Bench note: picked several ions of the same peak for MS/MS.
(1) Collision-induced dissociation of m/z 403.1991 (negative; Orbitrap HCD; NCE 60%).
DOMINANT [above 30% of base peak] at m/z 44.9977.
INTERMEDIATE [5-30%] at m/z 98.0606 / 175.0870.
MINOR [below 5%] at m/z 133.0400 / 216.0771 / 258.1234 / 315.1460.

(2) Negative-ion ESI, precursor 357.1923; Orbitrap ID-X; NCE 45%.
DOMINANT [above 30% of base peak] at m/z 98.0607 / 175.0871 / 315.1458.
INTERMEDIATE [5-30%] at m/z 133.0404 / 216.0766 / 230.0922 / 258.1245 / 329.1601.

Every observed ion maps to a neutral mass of 358.2009 from 403.1991 as [M+HCOO]-, 358.1996 from 357.1923 as [M-H]-.
Question: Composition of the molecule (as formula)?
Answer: C19H26N4O3
Question: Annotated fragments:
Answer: from the [M-H]- precursor, 315.1458 C16H19N4O3-; 258.1245 C14H16N3O2-; 230.0922 C12H12N3O2-; 175.0871 C10H11N2O-; 98.0607 C5H8NO-
Question: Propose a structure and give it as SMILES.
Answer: CC(CNC(=O)c1ccc2c(c1)NC(=O)CCN2C)N1CCCCC1=O
